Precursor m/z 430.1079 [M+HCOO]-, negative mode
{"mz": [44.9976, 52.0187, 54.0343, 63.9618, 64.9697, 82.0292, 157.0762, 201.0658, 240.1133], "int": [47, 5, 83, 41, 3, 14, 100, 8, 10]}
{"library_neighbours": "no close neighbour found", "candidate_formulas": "C13H18F3N3O7 (0.0 ppm), C19H19N3O4S (+0.2 ppm), C20H12FN7O (+2.5 ppm), C10H18F3N9S2 (+4.7 ppm); 71 CHNOPSFCl formulas within 5 ppm", "formula": "C19H19N3O4S", "smiles": "c1ccoc1CS(=O)(=O)C1CN(C(=O)c2cc(-c3ccccc3)nn2C)C1", "instrument": "Orbitrap ID-X", "collision_energy": "NCE 60%"}
